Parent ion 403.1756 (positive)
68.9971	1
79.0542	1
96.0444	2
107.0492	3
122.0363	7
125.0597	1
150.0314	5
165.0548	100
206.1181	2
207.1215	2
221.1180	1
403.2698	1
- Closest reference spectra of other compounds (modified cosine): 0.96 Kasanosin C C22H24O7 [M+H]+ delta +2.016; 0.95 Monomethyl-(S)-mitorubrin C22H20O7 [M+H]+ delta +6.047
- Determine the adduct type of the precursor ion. [M+H]+
- If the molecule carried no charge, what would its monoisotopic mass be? 402.1679
- Possible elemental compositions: C17H23N8O2P (+0.4 ppm), C22H26O7 (+1.2 ppm), C14H32FN4O2PS2 (-1.3 ppm), C17H36Cl2N2S2 (-3.4 ppm), C20H23FN4O4 (-5.0 ppm); 66 CHNOPSFCl formulas within 5 ppm
- Molecular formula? C22H26O7
- Assign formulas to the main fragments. 165.0548 C9H9O3+; 150.0314 C8H6O3+; 122.0363 C7H6O2+; 107.0492 C7H7O+
- Report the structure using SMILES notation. C1OC(CCC)=CC2=C1C(=O)C(C)(OC(=O)c1c(C)cc(OC)cc1O)C(O)C2
- MS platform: Orbitrap ID-X
- Collision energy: merged NCE 15/20/60
